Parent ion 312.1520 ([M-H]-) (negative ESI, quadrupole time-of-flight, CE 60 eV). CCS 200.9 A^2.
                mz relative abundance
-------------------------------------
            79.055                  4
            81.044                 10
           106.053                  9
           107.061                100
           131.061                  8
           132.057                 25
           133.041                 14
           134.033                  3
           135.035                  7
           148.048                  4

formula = C18H20FN3O
groups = amide; benzene ring; pyrazole; aryl fluoride
smiles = O=C(NCC1(Cc2ccc(F)cc2)CC1)c1c[nH]nc1C1CC1
name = 3-cyclopropyl-N-({1-[(4-fluorophenyl)methyl]cyclopropyl}methyl)-1H-pyrazole-4-carboxamide
